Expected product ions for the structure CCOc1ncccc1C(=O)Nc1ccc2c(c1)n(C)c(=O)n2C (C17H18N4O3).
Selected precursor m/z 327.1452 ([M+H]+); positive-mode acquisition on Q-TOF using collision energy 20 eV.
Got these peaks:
150.0557 -> 1000 [C8H8NO2+]
327.1457 -> 403 [C17H19N4O3+]
122.0241 -> 137 [C6H4NO2+]
281.1038 -> 117 [C15H13N4O2+]
299.1141 -> 58 [C15H15N4O3+]
178.0984 -> 47 [C9H12N3O+]
309.1347 -> 29 [C17H17N4O2+]
